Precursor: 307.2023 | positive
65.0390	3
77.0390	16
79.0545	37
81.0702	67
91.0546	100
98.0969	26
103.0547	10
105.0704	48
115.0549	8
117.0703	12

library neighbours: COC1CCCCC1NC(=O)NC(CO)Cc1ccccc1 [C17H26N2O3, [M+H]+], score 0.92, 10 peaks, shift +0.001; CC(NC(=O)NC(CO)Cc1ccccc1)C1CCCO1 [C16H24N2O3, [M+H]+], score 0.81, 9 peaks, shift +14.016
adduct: [M+H]+
formula: C17H26N2O3
groups: alcohol; methoxy; urea; benzene ring
smiles: COC1CCCCC1NC(=O)NC(CCO)c1ccccc1
name: 1-[(1R)-3-hydroxy-1-phenylpropyl]-3-(2-methoxycyclohexyl)urea
instrument: Bruker timsTOF Pro 2
collision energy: 60 eV
ccs: 171.7
